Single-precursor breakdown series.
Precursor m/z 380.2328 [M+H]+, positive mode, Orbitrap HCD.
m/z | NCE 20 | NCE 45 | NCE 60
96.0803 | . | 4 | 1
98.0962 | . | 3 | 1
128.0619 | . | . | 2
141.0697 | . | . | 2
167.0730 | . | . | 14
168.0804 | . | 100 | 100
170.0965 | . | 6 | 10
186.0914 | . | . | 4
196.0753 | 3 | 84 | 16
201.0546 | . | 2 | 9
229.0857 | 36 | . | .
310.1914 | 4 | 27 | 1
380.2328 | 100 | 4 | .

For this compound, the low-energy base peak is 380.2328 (C23H30N3O2+) and the high-energy base peak is 168.0804 (C12H10N+).
Q: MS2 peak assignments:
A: 310.1914 C19H24N3O+; 196.0753 C13H10NO+; 168.0804 C12H10N+; 167.0730 C12H9N+
Q: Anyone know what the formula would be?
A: C23H29N3O2
Q: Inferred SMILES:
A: CC(C)C(=O)NCC1CCCN(C(=O)c2c3c(nc4ccccc24)CCC3)C1
